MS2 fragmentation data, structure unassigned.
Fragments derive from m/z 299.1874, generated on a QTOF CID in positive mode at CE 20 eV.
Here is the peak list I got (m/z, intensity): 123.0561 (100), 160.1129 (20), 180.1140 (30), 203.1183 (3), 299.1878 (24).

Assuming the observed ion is [M+H]+, M is 299.1874 - 1.0073 = 298.1801 Da.
Q: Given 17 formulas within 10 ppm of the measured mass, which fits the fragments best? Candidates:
C14H23FN4O2 -1.3 ppm, 98%
C9H24ClFN8 +1.6 ppm, 98%
C17H22N4O +2.6 ppm, 100%
C15H27N2O2P -3.0 ppm, 78%
C14H26N4OS -8.7 ppm, 98%
Of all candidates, C17H22N4O explains the product ions best (+2.6 ppm, RDBE 9).
Fragment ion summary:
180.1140 C9H14N3O+, loss of C8H9N
160.1129 C11H14N+, loss of C6H9N3O
123.0561 C6H7N2O+, loss of C11H16N2
Substructure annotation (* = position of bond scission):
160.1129 *Cc1ccccc1N(C)CC(*)C
123.0561 *C(=O)c1cn(C)nc1C
Best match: 4-(1,3-dimethyl-1H-pyrazole-4-carbonyl)-1,3-dimethyl-2,3,4,5-tetrahydro-1H-1,4-benzodiazepine (C17H22N4O), SMILES Cc1nn(C)cc1C(=O)N1Cc2ccccc2N(C)CC1C
